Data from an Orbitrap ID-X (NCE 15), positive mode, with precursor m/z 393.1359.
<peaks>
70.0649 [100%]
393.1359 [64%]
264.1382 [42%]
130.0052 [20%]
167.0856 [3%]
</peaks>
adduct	[M+H]+
neutral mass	392.1292
candidate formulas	C23H21ClN2O2 (-1.4 ppm), C13H21FN6O5S (+2.1 ppm), C10H26Cl2N8O2S (+2.5 ppm), C11H23F2N4O7P (+3.5 ppm); 80 CHNOPSFCl formulas within 5 ppm
formula	C23H21ClN2O2
precursor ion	C23H22ClN2O2+
fragments	264.1382 C18H18NO+, 130.0052 C5H5ClNO+, 70.0649 C4H8N+
diagnostic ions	70.0649 = pyrrolinium (proline/pyrrolidine immonium)
groups	amide, benzene ring, pyridine, pyrrolidine, aryl chloride
smiles	C(=O)(C(c1ccccc1)c1ccccc1)N1CCC(Oc2ccncc2Cl)C1
